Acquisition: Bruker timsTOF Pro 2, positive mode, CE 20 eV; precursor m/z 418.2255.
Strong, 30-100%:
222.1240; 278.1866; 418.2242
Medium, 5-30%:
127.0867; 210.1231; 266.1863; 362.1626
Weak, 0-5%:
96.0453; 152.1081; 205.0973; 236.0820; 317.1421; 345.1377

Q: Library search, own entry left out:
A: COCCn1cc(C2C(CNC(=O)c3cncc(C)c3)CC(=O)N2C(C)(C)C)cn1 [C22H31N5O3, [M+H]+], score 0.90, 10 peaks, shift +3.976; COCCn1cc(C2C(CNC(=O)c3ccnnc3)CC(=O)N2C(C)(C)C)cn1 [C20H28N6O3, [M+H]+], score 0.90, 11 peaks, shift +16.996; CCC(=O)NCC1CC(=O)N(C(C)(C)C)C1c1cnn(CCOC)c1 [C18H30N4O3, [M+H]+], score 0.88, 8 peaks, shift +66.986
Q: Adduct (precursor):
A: [M+H]+
Q: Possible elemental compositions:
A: C13H30ClF2N9O2 (+0.8 ppm), C21H28FN5O3 (+1.5 ppm), C15H33ClFN5O5 (+6.7 ppm); 85 CHNOPSFCl formulas within 10 ppm
Q: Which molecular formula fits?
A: C21H28FN5O3
Q: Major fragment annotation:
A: 362.1626 C17H21FN5O3+; 278.1866 C15H24N3O2+; 266.1863 C14H24N3O2+; 222.1240 C11H16N3O2+; 210.1231 C10H16N3O2+; 127.0867 C6H11N2O+
Q: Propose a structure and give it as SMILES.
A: COCCn1cc(C2C(CNC(=O)c3ccncc3F)CC(=O)N2C(C)(C)C)cn1
